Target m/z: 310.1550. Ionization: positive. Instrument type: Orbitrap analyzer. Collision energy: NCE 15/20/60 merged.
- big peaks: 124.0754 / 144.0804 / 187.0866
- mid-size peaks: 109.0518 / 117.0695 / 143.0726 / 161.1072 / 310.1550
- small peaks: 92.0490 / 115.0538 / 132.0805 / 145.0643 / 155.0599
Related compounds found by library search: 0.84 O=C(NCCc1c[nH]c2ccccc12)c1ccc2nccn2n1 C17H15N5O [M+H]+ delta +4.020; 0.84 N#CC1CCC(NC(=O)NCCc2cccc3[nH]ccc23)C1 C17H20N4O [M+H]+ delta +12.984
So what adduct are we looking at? [M+H]+
Formula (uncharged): C18H19N3O2
Chemotaxonomic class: Benzene and substituted derivatives
Annotated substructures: methoxy, urea, benzene ring, indole
Structural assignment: COc1ccccc1NC(=O)NCCc1c[nH]c2ccccc12
